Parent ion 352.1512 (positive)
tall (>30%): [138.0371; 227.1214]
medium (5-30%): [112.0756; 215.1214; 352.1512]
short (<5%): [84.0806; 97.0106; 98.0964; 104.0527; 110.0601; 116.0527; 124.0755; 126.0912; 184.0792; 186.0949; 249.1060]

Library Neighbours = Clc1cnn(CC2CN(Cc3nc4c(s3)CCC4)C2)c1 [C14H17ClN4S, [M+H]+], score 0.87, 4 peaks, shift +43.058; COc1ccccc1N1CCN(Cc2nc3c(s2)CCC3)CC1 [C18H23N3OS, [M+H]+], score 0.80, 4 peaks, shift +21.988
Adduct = [M+H]+
Formula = C17H25N3OS2
Groups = amide, tertiary amine, thioether, piperidine, thiazole
Name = 4-[1-({4H,5H,6H-cyclopenta[d][1,3]thiazol-2-yl}methyl)piperidine-3-carbonyl]thiomorpholine
Smiles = O=C(C1CCCN(Cc2nc3c(s2)CCC3)C1)N1CCSCC1
Instrument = Orbitrap ID-X
Collision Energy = 45% (normalized)
